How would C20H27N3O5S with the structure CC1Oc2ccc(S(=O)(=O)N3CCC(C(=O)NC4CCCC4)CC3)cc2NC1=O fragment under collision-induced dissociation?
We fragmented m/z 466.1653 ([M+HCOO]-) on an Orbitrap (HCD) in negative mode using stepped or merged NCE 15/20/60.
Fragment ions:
S [over 30%]:
420.160 161.047 [C9H7NO2-]
M [5 to 30%]:
241.028 [C9H9N2O4S-] 226.017 [C9H8NO4S-] 392.164 [C19H26N3O4S-] 149.047 [C8H7NO2-] 162.055 [C9H8NO2-] 177.042
